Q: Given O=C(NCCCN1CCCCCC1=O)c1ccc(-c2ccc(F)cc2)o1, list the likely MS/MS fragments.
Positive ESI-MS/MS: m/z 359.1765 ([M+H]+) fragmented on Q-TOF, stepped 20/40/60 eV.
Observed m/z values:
197.129 | 100; 154.123 | 75; 189.035 | 51; 133.045 | 50; 98.097 | 44; 359.177 | 41; 126.092 | 36; 246.092 | 13; 153.139 | 11; 179.118 | 5; 113.071 | 3
